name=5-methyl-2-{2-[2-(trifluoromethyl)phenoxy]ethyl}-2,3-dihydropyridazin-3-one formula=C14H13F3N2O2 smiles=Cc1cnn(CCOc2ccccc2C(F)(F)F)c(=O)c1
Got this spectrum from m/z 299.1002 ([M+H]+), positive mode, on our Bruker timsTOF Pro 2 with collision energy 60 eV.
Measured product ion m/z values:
strong (>30%): 109.076 111.055 137.071
medium (5-30%): 68.050 80.051 81.046 82.066 94.053 96.044
CCS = 229.4
